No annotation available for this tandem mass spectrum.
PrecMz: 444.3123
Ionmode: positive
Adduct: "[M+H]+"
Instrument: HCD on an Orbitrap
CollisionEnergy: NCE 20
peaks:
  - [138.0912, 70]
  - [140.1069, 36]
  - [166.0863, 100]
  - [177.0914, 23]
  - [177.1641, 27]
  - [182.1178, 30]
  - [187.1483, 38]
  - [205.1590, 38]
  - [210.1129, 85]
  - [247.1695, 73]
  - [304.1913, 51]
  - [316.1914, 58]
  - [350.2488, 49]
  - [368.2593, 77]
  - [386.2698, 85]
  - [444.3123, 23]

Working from [M+H]+: M = 444.3123 - 1.0073 = 443.3050 Da.
19 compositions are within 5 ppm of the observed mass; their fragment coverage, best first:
C20H41N7O2S +1.8 ppm, 94%
C27H41NO4 +3.3 ppm, 94%
C22H39F2N5O2 -4.9 ppm, 67%
C25H43F2NOS +3.8 ppm, 58%
Parsimony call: C27H41NO4 (+3.3 ppm, RDBE 8) beats C20H41N7O2S, which covers the fragments equally but needs more heteroatom kinds.
What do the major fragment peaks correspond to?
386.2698 C24H36NO3+, loss of C3H6O
368.2593 C24H34NO2+, loss of C3H8O2
350.2488 C24H32NO+, loss of C3H10O3
316.1914 C19H26NO3+, loss of C8H16O
304.1913 C18H26NO3+, loss of C9H16O
247.1695 C16H23O2+, loss of C11H19NO2
205.1590 C14H21O+, loss of C13H21NO3
Taken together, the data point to CC1=CC2C=C(C)C(C)C3C(CC(C)C)NC(=O)C23C(=O)CCC2OC(C)(C)OC2CC1 (C27H41NO4).
